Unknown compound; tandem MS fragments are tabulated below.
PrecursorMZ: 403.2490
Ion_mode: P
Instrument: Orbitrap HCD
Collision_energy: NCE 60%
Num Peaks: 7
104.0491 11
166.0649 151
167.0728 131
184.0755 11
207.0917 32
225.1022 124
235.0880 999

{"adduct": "[M+H]+", "formula": "C25H30N4O", "smiles": "Cc1nc2cc(C(=O)N3CCCC(C4CCCNC4)C3)ccc2n1-c1ccccc1"}
